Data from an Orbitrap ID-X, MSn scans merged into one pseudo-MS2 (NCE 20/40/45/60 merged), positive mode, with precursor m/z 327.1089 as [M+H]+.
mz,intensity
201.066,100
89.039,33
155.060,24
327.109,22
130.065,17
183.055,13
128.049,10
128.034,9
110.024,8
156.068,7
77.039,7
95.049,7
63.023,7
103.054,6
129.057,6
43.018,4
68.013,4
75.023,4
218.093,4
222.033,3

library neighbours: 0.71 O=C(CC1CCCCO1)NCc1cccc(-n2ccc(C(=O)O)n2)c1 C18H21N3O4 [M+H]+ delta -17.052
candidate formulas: C16H14N4O4 (+0.4 ppm), C14H22ClF2O2P (+0.7 ppm), C11H14F4N4O3 (+4.4 ppm); 34 CHNOPSFCl formulas within 5 ppm
formula: C16H14N4O4
smiles: Cc1ocnc1C(=O)NCc1cccc(-n2ccc(C(=O)O)n2)c1
